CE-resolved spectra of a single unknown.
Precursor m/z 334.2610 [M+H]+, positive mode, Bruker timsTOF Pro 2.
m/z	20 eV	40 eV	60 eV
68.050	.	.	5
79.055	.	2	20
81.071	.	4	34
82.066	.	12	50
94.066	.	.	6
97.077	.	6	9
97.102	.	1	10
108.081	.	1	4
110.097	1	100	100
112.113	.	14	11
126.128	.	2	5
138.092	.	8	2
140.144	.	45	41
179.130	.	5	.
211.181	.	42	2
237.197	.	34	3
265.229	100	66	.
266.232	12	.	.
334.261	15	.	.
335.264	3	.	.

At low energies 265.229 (C16H29N2O+) dominates the spectrum; 110.097 (C7H12N+) does so at high energies.
Give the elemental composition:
C18H31N5O
Putative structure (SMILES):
CN(CC1CCCCC1)C(=O)CN1CCCC(n2ccnn2)CC1
